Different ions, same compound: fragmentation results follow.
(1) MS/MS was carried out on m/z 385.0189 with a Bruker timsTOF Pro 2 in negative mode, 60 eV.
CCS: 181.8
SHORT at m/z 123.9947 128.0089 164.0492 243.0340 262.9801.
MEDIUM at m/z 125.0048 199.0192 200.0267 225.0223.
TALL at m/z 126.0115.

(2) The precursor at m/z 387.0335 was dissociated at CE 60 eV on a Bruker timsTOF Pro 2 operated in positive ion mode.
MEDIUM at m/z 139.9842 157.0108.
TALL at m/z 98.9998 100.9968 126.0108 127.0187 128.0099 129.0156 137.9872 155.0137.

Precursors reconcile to 386.0262 from 385.0189 as [M-H]-; 386.0262 from 387.0335 as [M+H]+.
Molecular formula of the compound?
C16H16Cl2N2O3S
Peak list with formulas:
from the [M-H]- precursor, 126.0115 C6H5ClN-
Propose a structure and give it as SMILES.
c1cc(NS(=O)(=O)c2cc(C(=O)NC(C)C)ccc2Cl)ccc1Cl
